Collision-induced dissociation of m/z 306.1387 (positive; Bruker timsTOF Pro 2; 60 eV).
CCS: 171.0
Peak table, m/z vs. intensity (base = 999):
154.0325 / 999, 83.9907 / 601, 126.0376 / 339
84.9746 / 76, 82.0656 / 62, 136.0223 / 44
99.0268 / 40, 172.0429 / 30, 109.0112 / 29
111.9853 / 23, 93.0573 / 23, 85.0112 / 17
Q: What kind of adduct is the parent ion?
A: [M+H]+
Q: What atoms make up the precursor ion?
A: C14H20N5OS+
Q: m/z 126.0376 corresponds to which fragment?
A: C6H8NS+
Q: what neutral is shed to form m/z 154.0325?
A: C7H12N4
Q: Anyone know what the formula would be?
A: C14H19N5OS
Q: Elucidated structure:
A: CC(C)c1nc(C(=O)N2CCCC(n3cncn3)C2)cs1
Q: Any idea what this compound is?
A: 1-[2-(propan-2-yl)-1,3-thiazole-4-carbonyl]-3-(1H-1,2,4-triazol-1-yl)piperidine
